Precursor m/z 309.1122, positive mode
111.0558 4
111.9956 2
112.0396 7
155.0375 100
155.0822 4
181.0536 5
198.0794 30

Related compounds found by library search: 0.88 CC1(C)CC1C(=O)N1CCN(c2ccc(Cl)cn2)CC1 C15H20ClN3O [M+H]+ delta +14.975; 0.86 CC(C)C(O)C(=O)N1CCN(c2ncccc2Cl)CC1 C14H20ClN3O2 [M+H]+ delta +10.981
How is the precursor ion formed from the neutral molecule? [M+H]+
What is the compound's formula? C14H17ClN4O2
Interpreted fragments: 198.0794 C9H13ClN3+, 155.0375 C7H8ClN2+, 112.0396 C5H6NO2+
Functional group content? amide, lactam, pyridine, piperazine, aryl chloride
Report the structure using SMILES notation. C1CN(c2ccc(Cl)cn2)CCN1C(=O)C1CCNC1=O
MS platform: Bruker timsTOF Pro 2
Energy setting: 40 eV
Collision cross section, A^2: 163.8
